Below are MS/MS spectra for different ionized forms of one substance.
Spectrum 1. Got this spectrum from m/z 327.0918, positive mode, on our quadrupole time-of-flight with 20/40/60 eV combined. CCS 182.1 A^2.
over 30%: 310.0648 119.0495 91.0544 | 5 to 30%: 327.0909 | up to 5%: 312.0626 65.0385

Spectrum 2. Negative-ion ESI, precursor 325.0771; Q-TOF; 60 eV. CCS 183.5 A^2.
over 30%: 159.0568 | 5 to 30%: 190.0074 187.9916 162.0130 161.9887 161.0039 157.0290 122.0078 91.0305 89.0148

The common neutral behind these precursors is 326.0845 from 327.0918 as [M+H]+; 326.0844 from 325.0771 as [M-H]-.
{"formula": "C16H14N4O2S", "fragments": "from the [M+H]+ precursor, 310.0648 C16H12N3O2S+, 119.0495 C8H7O+, 91.0544 C7H7+", "smiles": "Cc1ccccc1C(=O)Nc1nc(-c2c[nH]c(C(N)=O)c2)cs1"}
